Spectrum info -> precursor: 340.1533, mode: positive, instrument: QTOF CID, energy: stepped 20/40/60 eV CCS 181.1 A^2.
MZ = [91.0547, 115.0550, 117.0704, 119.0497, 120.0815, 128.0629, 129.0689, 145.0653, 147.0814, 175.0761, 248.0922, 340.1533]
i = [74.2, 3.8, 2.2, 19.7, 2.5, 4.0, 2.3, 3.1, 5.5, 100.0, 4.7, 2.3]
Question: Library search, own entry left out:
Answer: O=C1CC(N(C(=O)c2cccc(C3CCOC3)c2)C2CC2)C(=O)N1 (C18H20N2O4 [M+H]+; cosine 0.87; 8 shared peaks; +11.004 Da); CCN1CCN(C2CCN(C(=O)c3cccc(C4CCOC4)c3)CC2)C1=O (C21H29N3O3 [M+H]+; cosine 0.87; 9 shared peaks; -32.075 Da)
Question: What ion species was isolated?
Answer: [M+H]+
Question: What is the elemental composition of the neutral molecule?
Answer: C20H21NO4
Question: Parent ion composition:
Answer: C20H22NO4+
Question: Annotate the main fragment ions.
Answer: 248.0922 C13H14NO4+; 175.0761 C11H11O2+; 147.0814 C10H11O+; 119.0497 C8H7O+; 91.0547 C7H7+
Question: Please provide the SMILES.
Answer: O=C(O)CN(Cc1ccccc1)C(=O)c1cccc(C2CCOC2)c1
